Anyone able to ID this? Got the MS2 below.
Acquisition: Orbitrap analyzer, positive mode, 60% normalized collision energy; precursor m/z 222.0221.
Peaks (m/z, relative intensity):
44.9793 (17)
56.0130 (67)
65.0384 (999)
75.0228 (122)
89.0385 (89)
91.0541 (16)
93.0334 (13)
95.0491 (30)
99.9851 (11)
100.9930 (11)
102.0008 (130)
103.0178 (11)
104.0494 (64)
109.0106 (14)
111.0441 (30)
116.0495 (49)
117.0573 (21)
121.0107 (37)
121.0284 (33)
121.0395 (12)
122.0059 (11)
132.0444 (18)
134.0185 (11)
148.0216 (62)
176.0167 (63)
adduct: [M+H]+
neutral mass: 221.0147
precursor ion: C10H8NO3S+
fragments: 102.0008 C3H4NOS+, 75.0228 C6H3+, 65.0384 C5H5+
formula: C10H7NO3S
rdbe: 8
groups: carboxylic acid; benzene ring; thiazole
smiles: c1c(Oc2nccs2)cccc1C(=O)O
